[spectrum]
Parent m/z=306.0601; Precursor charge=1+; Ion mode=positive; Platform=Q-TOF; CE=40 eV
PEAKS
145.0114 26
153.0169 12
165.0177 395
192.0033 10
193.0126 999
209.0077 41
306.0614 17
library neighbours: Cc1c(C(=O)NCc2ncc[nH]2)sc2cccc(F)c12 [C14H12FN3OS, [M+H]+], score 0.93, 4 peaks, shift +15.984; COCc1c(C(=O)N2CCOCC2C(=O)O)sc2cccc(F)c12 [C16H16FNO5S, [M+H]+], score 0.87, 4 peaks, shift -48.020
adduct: [M+H-CH3OH]+
neutral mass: 337.0784
formula: C16H16FNO4S
groups: carboxylic acid; amide; methoxy; benzene ring; pyrrolidine; thiophene; aryl fluoride
smiles: COCc1c(C(=O)N2CCCC2C(=O)O)sc2cccc(F)c12
